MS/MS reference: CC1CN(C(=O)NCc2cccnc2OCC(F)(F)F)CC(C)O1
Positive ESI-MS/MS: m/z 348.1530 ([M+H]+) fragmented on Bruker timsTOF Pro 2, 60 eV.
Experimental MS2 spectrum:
65.0390 ... 12 <C5H5+>
92.0502 ... 100
98.0972 ... 91 <C6H12N+>
110.0407 ... 20
116.1075 ... 10 <C6H14NO+>
142.0472 ... 10
162.0531 ... 27 <C7H7F3N+>
190.0485 ... 26 <C8H7F3NO+>
Ion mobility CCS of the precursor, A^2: 176.8
